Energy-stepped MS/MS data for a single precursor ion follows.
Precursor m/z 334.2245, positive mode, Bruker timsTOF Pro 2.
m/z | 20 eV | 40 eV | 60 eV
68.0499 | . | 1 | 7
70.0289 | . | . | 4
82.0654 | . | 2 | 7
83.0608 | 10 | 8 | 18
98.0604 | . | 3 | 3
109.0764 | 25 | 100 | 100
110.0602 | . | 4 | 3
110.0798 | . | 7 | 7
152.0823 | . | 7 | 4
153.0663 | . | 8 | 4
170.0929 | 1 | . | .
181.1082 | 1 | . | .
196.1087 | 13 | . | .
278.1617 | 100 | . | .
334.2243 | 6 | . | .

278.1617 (C13H20N5O2+) rules the low-energy spectrum, and 109.0764 (C6H9N2+) rules the high-energy one.
Q: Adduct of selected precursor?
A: [M+H]+
Q: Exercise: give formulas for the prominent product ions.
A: 278.1617 C13H20N5O2+; 196.1087 C9H14N3O2+; 109.0764 C6H9N2+; 83.0608 C4H7N2+
Q: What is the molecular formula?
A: C17H27N5O2
Q: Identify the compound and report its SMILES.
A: Cc1nn(C(C)(C)C)cc1C(C)NC(=O)NCc1c(C)noc1C
Q: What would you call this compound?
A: 1-[1-(1-tert-butyl-3-methyl-1H-pyrazol-4-yl)ethyl]-3-[(3,5-dimethyl-1,2-oxazol-4-yl)methyl]urea
